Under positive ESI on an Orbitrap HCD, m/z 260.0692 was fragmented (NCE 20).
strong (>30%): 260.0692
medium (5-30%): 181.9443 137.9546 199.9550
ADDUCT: [M+Na]+
FORMULA: C12H12FNO3
